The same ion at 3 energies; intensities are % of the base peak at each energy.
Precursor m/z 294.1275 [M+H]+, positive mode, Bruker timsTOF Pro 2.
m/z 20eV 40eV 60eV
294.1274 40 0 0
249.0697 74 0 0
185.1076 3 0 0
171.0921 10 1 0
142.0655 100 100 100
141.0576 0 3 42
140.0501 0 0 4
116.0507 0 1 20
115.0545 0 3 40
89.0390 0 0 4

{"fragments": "249.0697 C12H13N2O2S+; 171.0921 C11H11N2+; 142.0655 C10H8N+; 141.0576 C10H7N+", "formula": "C14H19N3O2S", "smiles": "CN(C)S(=O)(=O)CCNCc1cccc2cccnc12"}
